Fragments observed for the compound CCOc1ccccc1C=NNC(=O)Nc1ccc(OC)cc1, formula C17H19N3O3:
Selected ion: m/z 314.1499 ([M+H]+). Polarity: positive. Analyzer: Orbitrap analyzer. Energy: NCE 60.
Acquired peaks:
strong (>30%): 92.049 120.044 121.052 124.075 163.050
medium (5-30%): 59.060 65.038 93.057 105.070 107.049 109.052 111.044
